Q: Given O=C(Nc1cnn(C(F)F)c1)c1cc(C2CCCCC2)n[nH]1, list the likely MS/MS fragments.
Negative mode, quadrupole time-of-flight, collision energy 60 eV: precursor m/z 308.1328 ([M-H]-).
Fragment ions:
Dominant [above 30% of base peak]	92.0258 [C4H2N3-] 65.0145 [C3HN2-]
Intermediate [5-30%]	149.1092 130.0292 [C8H4NO-] 158.0233 [C7H2N4O-] 108.0208 [C4H2N3O-] 85.0201 112.0330
Minor [below 5%]	119.0622 186.0683 147.0942 147.0915 [C9H11N2-] 89.0148 [C5HN2-] 64.0061 [C3N2-] 134.0341 174.1031 [C10H12N3-]
